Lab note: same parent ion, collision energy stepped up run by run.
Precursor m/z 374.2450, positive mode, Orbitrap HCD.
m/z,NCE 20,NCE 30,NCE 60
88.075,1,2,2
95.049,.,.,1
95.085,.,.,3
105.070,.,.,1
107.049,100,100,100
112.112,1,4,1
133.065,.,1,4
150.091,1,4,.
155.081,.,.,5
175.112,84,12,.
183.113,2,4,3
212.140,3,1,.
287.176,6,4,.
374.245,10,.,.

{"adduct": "[M+H]+", "fragments": "175.112 C12H15O+, 107.049 C7H7O+", "formula": "C21H31N3O3", "smiles": "O=C(NCc1ccc(OC2CCCC2)cc1)N1CCC(N2CCOCC2)C1"}
